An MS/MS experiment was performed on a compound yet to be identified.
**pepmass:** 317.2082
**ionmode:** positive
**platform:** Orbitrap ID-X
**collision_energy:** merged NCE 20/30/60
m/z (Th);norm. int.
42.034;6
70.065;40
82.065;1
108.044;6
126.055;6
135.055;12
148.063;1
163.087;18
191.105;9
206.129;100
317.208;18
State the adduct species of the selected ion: [M+H]+. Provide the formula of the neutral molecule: C16H24N6O. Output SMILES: CCn1c(C)nnc1CN1CCN(c2cncc(OC)c2)CC1.
